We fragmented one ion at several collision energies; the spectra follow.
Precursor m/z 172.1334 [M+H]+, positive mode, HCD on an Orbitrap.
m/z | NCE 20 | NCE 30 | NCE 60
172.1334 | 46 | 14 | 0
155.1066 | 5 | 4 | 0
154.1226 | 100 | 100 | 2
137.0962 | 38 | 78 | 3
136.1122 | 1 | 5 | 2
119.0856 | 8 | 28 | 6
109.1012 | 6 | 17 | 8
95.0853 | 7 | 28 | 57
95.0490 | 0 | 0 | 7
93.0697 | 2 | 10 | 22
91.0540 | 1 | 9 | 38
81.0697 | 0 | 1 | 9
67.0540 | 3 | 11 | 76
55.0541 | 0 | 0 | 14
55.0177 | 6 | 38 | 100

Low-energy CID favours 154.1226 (C9H16NO+), whereas high-energy CID favours 55.0177 (C3H3O+).
1. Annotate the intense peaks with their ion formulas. 154.1226 C9H16NO+, 137.0962 C9H13O+, 119.0856 C9H11+, 109.1012 C8H13+, 95.0853 C7H11+, 93.0697 C7H9+, 67.0540 C5H7+, 55.0541 C4H7+
2. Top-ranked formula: C9H17NO2
3. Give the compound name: gabapentin
4. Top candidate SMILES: NCC1(CC(=O)O)CCCCC1
